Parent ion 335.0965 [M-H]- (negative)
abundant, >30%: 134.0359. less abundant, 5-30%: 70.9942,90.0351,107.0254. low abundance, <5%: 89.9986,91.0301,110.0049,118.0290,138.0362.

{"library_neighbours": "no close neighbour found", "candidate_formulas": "C15H14F2N4O3 (+1.1 ppm), C21H12N4O (+7.9 ppm), C13H13F5N4O (+8.4 ppm), C13H16N6O3S (+9.9 ppm); 86 CHNOPSFCl formulas within 10 ppm", "formula": "C15H14F2N4O3", "smiles": "CC(=O)Nc1cccnc1NC(=O)c1oc(C2CC2)nc1C(F)F", "instrument": "Bruker timsTOF Pro 2", "collision_energy": "60 eV", "ccs": "179.4"}
